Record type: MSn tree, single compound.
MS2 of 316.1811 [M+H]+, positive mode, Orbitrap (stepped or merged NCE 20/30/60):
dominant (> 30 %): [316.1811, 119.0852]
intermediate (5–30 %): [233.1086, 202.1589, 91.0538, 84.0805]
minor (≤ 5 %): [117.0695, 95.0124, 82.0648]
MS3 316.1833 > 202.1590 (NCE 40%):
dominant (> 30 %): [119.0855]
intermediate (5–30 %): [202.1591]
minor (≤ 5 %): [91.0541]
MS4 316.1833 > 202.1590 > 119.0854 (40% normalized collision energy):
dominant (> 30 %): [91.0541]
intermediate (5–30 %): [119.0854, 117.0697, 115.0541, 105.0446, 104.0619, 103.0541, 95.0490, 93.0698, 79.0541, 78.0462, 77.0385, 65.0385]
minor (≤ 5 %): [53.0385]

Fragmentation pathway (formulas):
C18H23FN3O+ -(C4H3FN2O)-> C14H20N+ -(C5H9N)-> C9H11+
Q: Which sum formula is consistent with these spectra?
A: C18H22FN3O
Q: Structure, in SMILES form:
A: Cc1ccc(C)c(CN2CCC(Oc3ncc(F)cn3)CC2)c1
